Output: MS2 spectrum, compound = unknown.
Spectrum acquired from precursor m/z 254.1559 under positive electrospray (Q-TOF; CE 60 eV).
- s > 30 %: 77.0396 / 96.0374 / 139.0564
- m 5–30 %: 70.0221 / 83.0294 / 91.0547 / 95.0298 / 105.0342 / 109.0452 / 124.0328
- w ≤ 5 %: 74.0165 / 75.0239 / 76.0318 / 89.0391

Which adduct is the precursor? [M+H]+
Proposed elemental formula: C14H20FNO2
Groups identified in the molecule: methoxy; secondary amine; benzene ring; aryl fluoride
Annotation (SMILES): COc1ccc(CNC(C)C2CCCO2)cc1F
